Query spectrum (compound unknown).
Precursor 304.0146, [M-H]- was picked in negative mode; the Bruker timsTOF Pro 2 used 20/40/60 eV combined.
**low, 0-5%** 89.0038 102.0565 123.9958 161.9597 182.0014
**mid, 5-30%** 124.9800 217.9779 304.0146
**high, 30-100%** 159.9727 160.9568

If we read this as [M-H]-, the neutral should be 304.0146 + 1.0073 = 305.0219 Da.
67 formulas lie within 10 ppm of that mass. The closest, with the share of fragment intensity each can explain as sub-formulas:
C11H13ClNO5P -0.4 ppm, 100%
C12H13Cl2NO4 -0.9 ppm, 100%
C8H8FN5O5S -3.7 ppm, 100%
C6H7F4N5O3S +4.3 ppm, 100%
C9H12N3O5PS -5.4 ppm, 100%
Equal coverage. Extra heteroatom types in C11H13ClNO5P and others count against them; C12H13Cl2NO4 stands (-0.9 ppm, RDBE 6).
Subformula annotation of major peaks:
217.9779 C8H6Cl2NO2-, loss of C4H6O2
160.9568 C6H3Cl2O-, loss of C6H9NO3
124.9800 C6H2ClO-, loss of C6H10ClNO3
Substructures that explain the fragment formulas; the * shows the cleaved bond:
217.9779 *NC(=O)COc1ccc(Cl)cc1Cl
160.9568 *Oc1ccc(Cl)cc1Cl
Spectrum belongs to 3-[2-(2,4-dichlorophenoxy)acetamido]butanoic acid (C12H13Cl2NO4); structure given as CC(CC(=O)O)NC(=O)COc1ccc(Cl)cc1Cl.
